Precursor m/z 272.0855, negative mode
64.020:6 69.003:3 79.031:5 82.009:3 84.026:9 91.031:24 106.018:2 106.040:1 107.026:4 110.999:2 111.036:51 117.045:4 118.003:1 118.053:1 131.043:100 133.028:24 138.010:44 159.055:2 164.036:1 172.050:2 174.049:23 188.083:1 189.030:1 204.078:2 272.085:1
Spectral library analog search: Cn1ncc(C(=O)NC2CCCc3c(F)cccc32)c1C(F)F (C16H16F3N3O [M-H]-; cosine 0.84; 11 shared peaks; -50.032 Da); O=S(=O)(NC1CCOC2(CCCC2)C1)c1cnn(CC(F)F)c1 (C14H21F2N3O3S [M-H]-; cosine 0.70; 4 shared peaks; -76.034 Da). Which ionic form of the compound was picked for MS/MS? [M-H]-. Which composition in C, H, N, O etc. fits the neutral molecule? C11H13F2N3O3. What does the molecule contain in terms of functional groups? carboxylic acid; amide; pyrazole. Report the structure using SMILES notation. Cn1ncc(C(=O)NCC2(C(=O)O)CC2)c1C(F)F. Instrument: Bruker timsTOF Pro 2. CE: 40 eV. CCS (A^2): 161.1.
